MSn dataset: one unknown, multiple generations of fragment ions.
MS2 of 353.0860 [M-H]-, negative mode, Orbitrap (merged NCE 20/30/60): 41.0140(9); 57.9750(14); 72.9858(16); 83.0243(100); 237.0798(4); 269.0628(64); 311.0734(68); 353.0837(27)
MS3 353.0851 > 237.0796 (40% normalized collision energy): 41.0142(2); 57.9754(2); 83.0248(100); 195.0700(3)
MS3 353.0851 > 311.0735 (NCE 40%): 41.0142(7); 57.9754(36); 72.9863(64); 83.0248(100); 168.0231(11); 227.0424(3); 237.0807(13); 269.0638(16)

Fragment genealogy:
C13H17N6O2S2- -(C2H2O)-> C11H15N6OS2-
FORMULA: C13H18N6O2S2
SMILES: CC(=O)Nc1nnc(CCCCCc2nnc(NC(C)=O)s2)s1
